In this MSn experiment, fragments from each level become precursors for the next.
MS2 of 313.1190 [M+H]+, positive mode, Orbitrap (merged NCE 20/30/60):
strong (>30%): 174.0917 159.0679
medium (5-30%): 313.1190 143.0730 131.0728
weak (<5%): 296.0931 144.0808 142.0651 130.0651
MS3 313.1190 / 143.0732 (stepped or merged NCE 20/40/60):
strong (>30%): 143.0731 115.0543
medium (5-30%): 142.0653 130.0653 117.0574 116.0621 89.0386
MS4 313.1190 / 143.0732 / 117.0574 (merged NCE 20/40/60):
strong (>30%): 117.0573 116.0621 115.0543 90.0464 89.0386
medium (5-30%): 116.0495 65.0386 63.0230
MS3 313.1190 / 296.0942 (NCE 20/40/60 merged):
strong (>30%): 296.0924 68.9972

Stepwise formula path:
C17H17N2O4+, minus C7H8NO4 gives C10H9N+, minus C2H2 gives C8H7N+
Which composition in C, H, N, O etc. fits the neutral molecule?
C17H16N2O4
Based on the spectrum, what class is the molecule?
Indoles and derivatives / Indoles
Please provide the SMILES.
COc1ccc2[nH]cc(CCNC(=O)c3cc(=O)cco3)c2c1
Q: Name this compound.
Piromelatine
